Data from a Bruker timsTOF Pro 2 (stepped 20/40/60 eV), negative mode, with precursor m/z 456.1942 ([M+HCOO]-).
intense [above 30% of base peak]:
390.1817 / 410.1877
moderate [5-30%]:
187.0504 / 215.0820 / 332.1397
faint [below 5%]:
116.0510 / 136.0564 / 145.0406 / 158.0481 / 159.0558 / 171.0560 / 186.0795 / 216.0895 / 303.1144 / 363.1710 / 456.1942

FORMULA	C23H26FN3O3
FRAGMENTS	410.1877 C23H25FN3O3-; 390.1817 C23H24N3O3-; 332.1397 C20H18N3O2-; 303.1144 C19H15N2O2-; 215.0820 C12H11N2O2-; 187.0504 C10H7N2O2-; 171.0560 C10H7N2O-; 116.0510 C8H6N-
NEUTRAL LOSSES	CH2O2 (formic acid from the adduct) to 410.1877
GROUPS	amide, tertiary amine, benzene ring, morpholine, aryl fluoride
SMILES	O=C(NC1CC1)c1cccc(CNC(=O)C(c2ccccc2F)N2CCOCC2)c1
